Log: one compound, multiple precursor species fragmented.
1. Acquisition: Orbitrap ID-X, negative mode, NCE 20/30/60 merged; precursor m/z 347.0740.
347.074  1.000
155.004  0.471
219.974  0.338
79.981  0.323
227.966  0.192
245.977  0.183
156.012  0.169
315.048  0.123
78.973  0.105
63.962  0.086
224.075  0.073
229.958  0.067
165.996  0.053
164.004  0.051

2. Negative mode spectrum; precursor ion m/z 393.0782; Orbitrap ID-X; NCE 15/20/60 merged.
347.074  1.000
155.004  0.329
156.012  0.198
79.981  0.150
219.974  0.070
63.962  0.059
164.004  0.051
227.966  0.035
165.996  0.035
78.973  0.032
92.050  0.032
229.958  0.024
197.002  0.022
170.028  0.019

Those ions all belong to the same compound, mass 348.0813 from 347.0740 as [M-H]-, 348.0800 from 393.0782 as [M+HCOO]-.
Elemental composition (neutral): C13H20N2O5S2. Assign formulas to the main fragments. from the [M-H]- precursor, 245.977 C7H6N2O4S2-, 227.966 C7H4N2O3S2-, 219.974 C6H6NO4S2-, 155.004 C6H5NO2S-, 79.981 H2NO2S-. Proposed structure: C1(NS(=O)(=O)c2cccc(S(N)(=O)=O)c2)CC(OC)C1(C)C.
